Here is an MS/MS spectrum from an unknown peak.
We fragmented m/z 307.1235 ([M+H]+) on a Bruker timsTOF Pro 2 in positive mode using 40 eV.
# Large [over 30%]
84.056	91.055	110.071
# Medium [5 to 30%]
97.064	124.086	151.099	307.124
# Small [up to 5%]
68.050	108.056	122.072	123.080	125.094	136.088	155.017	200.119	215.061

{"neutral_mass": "306.1150", "fragments": "151.099 C7H11N4+, 124.086 C6H10N3+, 110.071 C5H8N3+, 91.055 C7H7+, 84.056 C3H6N3+", "formula": "C14H18N4O2S", "rdbe": "8", "groups": "sulfonamide; benzene ring; pyrrolidine", "smiles": "Cc1cccc(S(=O)(=O)N2CCC(c3nncn3C)C2)c1", "name": "4-methyl-3-[1-(3-methylbenzenesulfonyl)pyrrolidin-3-yl]-4H-1,2,4-triazole"}
